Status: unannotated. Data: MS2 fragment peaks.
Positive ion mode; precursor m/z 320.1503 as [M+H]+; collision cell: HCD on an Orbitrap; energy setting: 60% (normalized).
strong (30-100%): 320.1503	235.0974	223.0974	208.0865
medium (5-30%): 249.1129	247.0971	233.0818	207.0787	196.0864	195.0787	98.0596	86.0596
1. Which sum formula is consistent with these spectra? C18H17N5O
2. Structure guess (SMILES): Cc1cc(N=CN2CCOCC2)n2c(nc3ccccc32)c1C#N
